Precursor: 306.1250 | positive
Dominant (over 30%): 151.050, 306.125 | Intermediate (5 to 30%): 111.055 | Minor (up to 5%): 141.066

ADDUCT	[M+H]+
CANDIDATE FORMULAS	C15H16FN3O3 (+0.5 ppm), C10H19F4N3OS (-2.5 ppm), C13H21FNO4P (-4.9 ppm); 21 CHNOPSFCl formulas within 5 ppm
FORMULA	C15H16FN3O3
GROUPS	amide, benzene ring, pyrimidine, aryl fluoride
SMILES	Cc1cc(=O)n(CC(=O)NCCOc2ccc(F)cc2)cn1
INSTRUMENT	Orbitrap ID-X
COLLISION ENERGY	NCE 20%
